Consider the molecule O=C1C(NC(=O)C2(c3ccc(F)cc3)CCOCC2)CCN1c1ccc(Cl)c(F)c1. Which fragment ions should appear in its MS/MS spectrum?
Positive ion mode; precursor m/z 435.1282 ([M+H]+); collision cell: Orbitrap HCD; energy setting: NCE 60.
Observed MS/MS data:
103.0541 7
109.0447 100
121.0448 43
123.0604 44
129.0698 4
135.0605 41
146.0527 12
147.0605 3
149.0761 73
158.0168 19
161.0762 14
179.0870 6
